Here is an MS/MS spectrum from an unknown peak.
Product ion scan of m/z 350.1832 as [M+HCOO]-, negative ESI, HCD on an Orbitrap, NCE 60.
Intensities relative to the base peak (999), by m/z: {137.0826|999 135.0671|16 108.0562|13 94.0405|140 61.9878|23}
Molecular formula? C15H23N5O2. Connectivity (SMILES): N1(C(=O)C2(NC(C)=O)CCCCC2)CCC(c2ncn[nH]2)C1.
